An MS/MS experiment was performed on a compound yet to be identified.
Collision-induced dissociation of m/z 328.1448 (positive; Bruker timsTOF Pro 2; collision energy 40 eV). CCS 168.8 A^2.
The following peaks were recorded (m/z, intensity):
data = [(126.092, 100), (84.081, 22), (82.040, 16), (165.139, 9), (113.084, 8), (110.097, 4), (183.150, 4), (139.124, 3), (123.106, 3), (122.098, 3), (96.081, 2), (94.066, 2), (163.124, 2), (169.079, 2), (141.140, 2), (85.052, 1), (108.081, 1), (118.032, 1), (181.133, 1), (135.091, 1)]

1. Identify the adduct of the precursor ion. [M+H]+
2. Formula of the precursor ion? C13H22N5O3S+
3. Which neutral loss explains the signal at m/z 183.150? C3H3N3O2S
4. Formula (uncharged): C13H21N5O3S
5. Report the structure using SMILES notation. C1CC1N(CC1CCCN1S(=O)(=O)c1cnnn1C)C(C)=O
